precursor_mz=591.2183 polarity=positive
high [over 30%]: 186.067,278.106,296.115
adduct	[2M+H]+
formula	C15H13N5O2
smiles	Cc1cc(C(=O)Nc2cnccc2O)ccc1-n1cncn1
instrument	Bruker timsTOF Pro 2
collision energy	40 eV
ccs	243.0
